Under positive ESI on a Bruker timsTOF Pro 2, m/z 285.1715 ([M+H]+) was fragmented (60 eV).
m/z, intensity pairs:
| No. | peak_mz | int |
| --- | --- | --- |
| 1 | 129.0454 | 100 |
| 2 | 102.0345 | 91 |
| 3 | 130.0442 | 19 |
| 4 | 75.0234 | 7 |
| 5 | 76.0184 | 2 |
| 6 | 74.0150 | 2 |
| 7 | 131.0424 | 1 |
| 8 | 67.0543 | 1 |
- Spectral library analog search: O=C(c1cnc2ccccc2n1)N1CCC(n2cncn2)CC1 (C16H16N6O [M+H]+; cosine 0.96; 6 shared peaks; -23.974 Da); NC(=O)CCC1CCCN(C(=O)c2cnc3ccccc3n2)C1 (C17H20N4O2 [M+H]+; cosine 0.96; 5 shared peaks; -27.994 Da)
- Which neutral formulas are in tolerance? C16H20N4O (+1.8 ppm), C8H24N6O3S (+4.1 ppm), C10H25ClN4O3 (+9.5 ppm); 16 CHNOPSFCl formulas within 10 ppm
- Formula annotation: C16H20N4O
- What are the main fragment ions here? 129.0454 C8H5N2+
- RDB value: 9
- Which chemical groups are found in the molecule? amide, tertiary amine, benzene ring
- Translate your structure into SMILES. CN(C)C(CNC(=O)c1cnc2ccccc2n1)C1CC1
